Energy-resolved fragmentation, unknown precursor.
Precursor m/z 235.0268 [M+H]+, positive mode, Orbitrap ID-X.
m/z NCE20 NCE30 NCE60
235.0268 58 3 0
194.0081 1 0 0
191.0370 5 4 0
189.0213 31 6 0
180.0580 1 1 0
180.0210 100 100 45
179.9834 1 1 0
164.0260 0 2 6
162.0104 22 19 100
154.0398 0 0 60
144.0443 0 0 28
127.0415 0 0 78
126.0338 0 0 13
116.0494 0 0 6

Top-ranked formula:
C11H7ClN2O2
Identify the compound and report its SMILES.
O=C(O)c1cc(-c2ccccc2Cl)ncn1
